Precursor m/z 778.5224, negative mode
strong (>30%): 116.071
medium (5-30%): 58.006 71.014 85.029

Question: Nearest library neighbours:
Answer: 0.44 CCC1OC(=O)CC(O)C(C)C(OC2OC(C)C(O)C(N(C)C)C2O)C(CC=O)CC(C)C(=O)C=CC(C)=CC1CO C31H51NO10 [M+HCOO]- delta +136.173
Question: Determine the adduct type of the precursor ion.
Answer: [M+HCOO]-
Question: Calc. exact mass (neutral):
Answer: 733.5241
Question: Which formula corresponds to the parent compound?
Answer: C41H71N3O8
Question: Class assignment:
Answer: Organic oxygen compounds / Organooxygen compounds
Question: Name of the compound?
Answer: Tildipirosin
Question: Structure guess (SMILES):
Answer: CCC1OC(=O)CC(O)C(C)C(OC2OC(C)C(O)C(N(C)C)C2O)C(CCN2CCCCC2)CC(C)C(=O)C=CC(C)=CC1CN1CCCCC1
Question: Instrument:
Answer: Orbitrap ID-X
Question: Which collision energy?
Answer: NCE 60%
